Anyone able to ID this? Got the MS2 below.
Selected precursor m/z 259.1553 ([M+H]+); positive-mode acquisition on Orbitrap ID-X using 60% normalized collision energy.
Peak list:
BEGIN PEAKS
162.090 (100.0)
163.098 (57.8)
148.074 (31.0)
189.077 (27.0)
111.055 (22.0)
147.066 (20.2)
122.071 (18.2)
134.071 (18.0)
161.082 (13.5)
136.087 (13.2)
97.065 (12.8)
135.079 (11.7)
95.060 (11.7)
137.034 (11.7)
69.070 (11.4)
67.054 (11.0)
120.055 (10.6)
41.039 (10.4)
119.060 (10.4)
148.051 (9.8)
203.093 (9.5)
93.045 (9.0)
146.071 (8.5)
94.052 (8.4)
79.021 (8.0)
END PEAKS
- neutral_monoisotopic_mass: 258.1481
- Parent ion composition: C14H19N4O+
- Which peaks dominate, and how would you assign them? 163.098 C8H11N4+, 162.090 C8H10N4+, 148.074 C7H8N4+
- Fragment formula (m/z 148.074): C7H8N4+
- what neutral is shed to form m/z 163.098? C6H8O
- What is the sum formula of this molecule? C14H18N4O
- From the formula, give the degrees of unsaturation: 8
- Moieties: amide, pyridine, pyrazole
- Structure, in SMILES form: c1(NC(=O)C2CC2(C)C)cnc2c(c1)c(C)nn2C
